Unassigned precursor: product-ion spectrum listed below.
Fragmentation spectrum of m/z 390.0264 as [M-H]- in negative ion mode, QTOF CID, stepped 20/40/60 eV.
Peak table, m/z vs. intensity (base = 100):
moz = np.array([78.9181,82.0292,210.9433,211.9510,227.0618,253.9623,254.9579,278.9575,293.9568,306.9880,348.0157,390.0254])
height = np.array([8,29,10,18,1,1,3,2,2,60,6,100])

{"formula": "C17H15BrFN3O2", "smiles": "[nH]1c(C(=O)N2CCCC2c2cc(C)on2)cc2c(F)cc(Br)cc12", "name": "6-bromo-4-fluoro-2-[2-(5-methyl-1,2-oxazol-3-yl)pyrrolidine-1-carbonyl]-1H-indole"}
